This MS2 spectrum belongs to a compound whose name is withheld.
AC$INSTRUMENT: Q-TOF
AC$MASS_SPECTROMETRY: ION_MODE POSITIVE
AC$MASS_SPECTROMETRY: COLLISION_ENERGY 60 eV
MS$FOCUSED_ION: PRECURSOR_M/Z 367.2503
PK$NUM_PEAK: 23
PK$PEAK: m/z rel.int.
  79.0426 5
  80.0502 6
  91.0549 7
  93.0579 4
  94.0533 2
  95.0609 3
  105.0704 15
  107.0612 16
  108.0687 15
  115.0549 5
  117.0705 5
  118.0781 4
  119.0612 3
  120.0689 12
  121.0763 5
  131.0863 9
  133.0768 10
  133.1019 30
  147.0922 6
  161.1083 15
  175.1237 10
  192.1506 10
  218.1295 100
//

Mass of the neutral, [M+H]+ basis: 367.2503 - 1.0073 = 366.2430 Da
Candidates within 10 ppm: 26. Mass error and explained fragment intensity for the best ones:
C19H31FN4O2 -0.2 ppm, 98%
C20H35N2O2P -1.6 ppm, 63%
C22H30N4O +2.9 ppm, 98%
C19H34N4OS -6.3 ppm, 98%
C15H27FN10 +7.1 ppm, 64%
Tied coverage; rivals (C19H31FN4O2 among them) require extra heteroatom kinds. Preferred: C22H30N4O, +2.9 ppm, RDBE 10.
Fragment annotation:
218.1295 C12H16N3O+, loss of C10H15N
161.1083 C10H13N2+, loss of C12H18N2O
133.1019 C10H13+, loss of C12H18N4O
120.0689 C7H8N2+, loss of C15H23N2O
108.0687 C6H8N2+, loss of C16H23N2O
107.0612 C6H7N2+, loss of C16H24N2O
105.0704 C8H9+, loss of C14H22N4O
Annotated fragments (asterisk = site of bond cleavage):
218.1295 *C(=O)NCC1CCN(c2ccncc2)CC1
161.1083 *C1CCN(c2ccncc2)CC1
133.1019 *C(C)c1ccc(C)cc1C
105.0704 *c1ccc(C)cc1C
Record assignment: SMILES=Cc1ccc(C(C)NC(=O)NCC2CCN(c3ccncc3)CC2)c(C)c1; formula=C22H30N4O
